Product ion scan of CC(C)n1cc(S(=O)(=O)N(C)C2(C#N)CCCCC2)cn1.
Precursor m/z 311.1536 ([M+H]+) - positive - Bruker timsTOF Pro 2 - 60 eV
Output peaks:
mass/charge,I
81.0712,11
82.0662,7
83.0253,10
96.0819,6
110.0973,12
112.1133,100
130.9920,78
Collision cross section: 172.8
